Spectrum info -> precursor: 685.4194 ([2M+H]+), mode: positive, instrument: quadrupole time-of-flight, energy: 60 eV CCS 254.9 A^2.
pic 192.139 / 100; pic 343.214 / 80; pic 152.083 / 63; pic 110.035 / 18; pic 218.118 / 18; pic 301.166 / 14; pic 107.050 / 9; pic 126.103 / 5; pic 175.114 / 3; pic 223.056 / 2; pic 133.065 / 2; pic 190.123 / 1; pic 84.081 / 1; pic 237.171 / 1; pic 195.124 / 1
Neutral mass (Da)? 342.2056. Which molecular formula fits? C19H26N4O2. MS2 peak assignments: 343.214 C19H27N4O2+; 218.118 C13H16NO2+; 192.139 C12H18NO+; 152.083 C7H10N3O+; 110.035 C4H4N3O+. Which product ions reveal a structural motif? 107.050 = hydroxybenzyl. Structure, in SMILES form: CC(C)n1cc(NC(=O)N2CCCCC2Cc2ccc(O)cc2)cn1.
